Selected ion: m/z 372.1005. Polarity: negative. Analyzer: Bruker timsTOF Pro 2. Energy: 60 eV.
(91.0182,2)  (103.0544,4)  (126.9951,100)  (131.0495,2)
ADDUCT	[M-H]-
CANDIDATE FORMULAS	C20H20ClNO4 (-0.8 ppm), C11H21F6N3S2 (-0.9 ppm), C12H24ClN3O6S (+0.9 ppm), C10H20FN5O7S (+2.8 ppm), C19H17F2N3OS (+4.7 ppm); 121 CHNOPSFCl formulas within 10 ppm
FORMULA	C20H20ClNO4
FRAGMENTS	126.9951 C6H4ClO-, 103.0544 C8H7-
NAME	2-{3-[3-(2-chlorophenoxy)pyrrolidin-1-yl]-3-oxopropyl}benzoic acid
SMILES	O=C(O)c1ccccc1CCC(=O)N1CCC(Oc2ccccc2Cl)C1
